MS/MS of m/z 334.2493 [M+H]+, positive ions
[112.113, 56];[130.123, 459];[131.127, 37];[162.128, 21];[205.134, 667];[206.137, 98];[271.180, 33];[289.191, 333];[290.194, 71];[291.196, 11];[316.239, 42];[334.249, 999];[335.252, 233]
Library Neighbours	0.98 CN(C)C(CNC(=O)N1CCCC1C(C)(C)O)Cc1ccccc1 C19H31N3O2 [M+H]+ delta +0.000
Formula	C19H31N3O2
Fragments	316.239 C19H30N3O+; 289.191 C17H25N2O2+; 271.180 C17H23N2O+; 205.134 C12H17N2O+; 130.123 C7H16NO+; 112.113 C7H14N+
Neutral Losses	H2O (water) to 316.239, C2H7N (dimethylamine or ethylamine) to 289.191
Name	N-[1-(dimethylamino)-3-phenylpropan-2-yl]-2-(2-hydroxypropan-2-yl)pyrrolidine-1-carboxamide
Smiles	CN(C)CC(Cc1ccccc1)NC(=O)N1CCCC1C(C)(C)O
Instrument	Bruker timsTOF Pro 2
Collision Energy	20 eV
Ccs	182.9
